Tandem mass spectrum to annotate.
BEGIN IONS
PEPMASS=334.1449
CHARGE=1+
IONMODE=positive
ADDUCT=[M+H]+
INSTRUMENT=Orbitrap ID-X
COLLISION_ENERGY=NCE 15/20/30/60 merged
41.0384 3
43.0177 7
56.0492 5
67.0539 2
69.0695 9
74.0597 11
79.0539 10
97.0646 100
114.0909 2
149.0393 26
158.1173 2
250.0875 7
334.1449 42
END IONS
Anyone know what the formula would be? C18H20FNO4. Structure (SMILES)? c1c(F)ccc2c(CC(=O)N3CCOC4(CCCOC4)C3)coc12.
